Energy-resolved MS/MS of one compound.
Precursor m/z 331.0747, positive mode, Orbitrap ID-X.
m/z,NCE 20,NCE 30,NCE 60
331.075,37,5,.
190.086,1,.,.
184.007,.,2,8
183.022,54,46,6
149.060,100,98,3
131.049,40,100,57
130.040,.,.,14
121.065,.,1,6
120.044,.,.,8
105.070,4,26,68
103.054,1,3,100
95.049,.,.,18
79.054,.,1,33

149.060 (C9H9O2+) rules the low-energy spectrum, and 103.054 (C8H7+) rules the high-energy one.
ADDUCT: [M+H]+
FRAGMENTS: 183.022 C7H7N2O2S+, 149.060 C9H9O2+, 131.049 C9H7O+, 105.070 C8H9+, 103.054 C8H7+, 95.049 C6H7O+, 79.054 C6H7+
FORMULA: C16H14N2O4S
SMILES: N#Cc1ccccc1S(=O)(=O)NCCc1cccc(C(=O)O)c1
